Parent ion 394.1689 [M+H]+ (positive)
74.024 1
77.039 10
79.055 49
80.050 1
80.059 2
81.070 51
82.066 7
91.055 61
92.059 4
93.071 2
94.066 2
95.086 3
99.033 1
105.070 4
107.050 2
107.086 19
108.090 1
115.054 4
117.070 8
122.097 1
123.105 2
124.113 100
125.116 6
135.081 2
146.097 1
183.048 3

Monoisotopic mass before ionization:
393.1610
Proposed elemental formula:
C20H27NO5S
2D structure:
O=C(O)C1CC2CCCCC2N1C(=O)CS(=O)(=O)CCCc1ccccc1
Instrument:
Bruker timsTOF Pro 2
Energy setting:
60 eV
CCS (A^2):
188.7
